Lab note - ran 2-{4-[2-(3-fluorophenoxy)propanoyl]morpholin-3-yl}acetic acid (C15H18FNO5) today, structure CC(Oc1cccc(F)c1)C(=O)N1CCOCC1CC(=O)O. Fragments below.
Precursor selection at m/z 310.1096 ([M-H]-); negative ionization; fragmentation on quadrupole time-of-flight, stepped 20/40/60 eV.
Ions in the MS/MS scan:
INTENSE: 111.025 [C6H4FO-]
MODERATE: 310.110 [C15H17FNO5-]	208.079 [C11H11FNO2-]	194.099 [C11H13FNO-]	136.057 [C8H7FN-]
FAINT: 266.120 [C14H17FNO3-]	91.018 [C6H3O-]
CCS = 188.6
